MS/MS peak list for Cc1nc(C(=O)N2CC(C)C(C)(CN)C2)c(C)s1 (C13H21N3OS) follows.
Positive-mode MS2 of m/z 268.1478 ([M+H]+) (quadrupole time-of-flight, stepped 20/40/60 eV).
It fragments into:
Tall (>30%):
140.0173	268.1480
Medium (5-30%):
70.9953	98.9906	112.1127	142.0322	250.1374
Short (<5%):
70.0653	112.0226	142.0133	153.0488	157.0444	169.0436	221.1114
CCS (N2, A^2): 164.9
